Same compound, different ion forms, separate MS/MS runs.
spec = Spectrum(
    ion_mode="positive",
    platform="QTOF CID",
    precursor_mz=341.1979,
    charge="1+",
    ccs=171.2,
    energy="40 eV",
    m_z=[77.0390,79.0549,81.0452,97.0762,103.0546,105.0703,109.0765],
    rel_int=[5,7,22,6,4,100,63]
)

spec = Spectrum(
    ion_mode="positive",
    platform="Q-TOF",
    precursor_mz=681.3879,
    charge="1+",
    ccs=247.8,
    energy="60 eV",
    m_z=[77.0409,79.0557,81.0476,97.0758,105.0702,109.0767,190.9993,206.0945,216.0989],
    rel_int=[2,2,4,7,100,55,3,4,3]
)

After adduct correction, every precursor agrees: 340.1906 from 341.1979 as [M+H]+, 340.1903 from 681.3879 as [2M+H]+.
Q: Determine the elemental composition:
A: C19H24N4O2
Q: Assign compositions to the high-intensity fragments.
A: from the [M+H]+ precursor, 109.0765 C6H9N2+; 105.0703 C8H9+; 97.0762 C5H9N2+; 81.0452 C4H5N2+; 79.0549 C6H7+
Q: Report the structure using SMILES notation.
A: CCn1cc(CNC(=O)C2CC(=O)N(Cc3ccc(C)cc3)C2)cn1
